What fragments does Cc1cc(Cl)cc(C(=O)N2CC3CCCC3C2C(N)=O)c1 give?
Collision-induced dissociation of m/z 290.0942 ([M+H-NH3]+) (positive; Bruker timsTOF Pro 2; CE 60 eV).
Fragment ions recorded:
+++ (above 30% of base peak) at m/z 89.0383 [C7H5+]	125.0162 [C7H6Cl+].
++ (5-30%) at m/z 90.0442	99.0001	105.0710 [C8H9+]	153.0121 [C8H6ClO+]	153.0191.
+ (below 5%) at m/z 77.0397 [C6H5+].
Ion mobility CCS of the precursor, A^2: 173.8
